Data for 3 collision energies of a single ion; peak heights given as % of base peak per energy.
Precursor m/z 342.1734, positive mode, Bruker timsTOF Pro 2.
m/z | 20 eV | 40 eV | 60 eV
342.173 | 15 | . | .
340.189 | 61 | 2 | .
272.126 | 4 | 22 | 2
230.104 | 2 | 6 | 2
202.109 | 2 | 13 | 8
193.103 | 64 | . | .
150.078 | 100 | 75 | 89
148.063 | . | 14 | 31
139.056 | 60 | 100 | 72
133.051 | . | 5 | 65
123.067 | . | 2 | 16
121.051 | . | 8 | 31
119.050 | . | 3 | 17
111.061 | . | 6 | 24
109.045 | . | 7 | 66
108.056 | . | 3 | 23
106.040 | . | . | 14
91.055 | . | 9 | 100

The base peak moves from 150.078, C6H8N5+, at the lowest energy to 91.055, C7H7+, at the highest.
Q: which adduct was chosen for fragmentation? [M+H]+
Major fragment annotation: 193.103 C12H14FO+; 150.078 C6H8N5+; 139.056 C8H8FO+; 133.051 C6H5N4+; 121.051 C5H5N4+; 119.050 C8H7O+; 111.061 C7H8F+; 109.045 C7H6F+
Formula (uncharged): C18H20FN5O
Structure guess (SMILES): CC(Nc1ncnc2c1ncn2C)c1ccc(OCC2CC2)c(F)c1
